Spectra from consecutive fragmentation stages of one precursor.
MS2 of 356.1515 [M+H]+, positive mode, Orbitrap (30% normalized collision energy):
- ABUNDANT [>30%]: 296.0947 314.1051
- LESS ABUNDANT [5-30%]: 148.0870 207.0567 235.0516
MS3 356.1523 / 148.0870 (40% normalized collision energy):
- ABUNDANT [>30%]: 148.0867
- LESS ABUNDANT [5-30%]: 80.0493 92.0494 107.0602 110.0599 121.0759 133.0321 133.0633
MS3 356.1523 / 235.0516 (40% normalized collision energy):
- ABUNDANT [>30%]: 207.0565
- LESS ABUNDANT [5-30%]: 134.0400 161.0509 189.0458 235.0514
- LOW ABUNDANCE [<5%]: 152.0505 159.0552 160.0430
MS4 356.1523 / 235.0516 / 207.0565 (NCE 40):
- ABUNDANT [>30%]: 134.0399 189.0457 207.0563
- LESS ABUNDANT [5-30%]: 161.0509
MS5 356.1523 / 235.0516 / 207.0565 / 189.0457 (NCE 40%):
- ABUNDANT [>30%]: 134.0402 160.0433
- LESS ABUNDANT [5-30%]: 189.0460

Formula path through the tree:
C18H19FN5O2+, minus C10H9FN2O2 gives C8H10N3+
C18H19FN5O2+, minus C4H12FN3 gives C14H7N2O2+, minus CO gives C13H7N2O+, minus H2O gives C13H5N2+
Give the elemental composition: C18H18FN5O2
Inferred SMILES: CC(C)N(C(=O)c1nn(-c2ccc(F)cc2)ccc1=O)c1cnn(C)c1
